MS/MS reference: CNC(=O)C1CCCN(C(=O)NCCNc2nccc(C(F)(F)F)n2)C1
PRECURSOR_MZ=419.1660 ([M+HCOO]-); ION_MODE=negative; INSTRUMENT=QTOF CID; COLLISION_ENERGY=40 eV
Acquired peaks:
over 30% | 141.104 [C7H13N2O-],205.071 [C7H8F3N4-],231.050 [C8H6F3N4O-]
up to 5% | 162.030,72.045 [C3H6NO-]
Ion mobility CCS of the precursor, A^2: 194.0
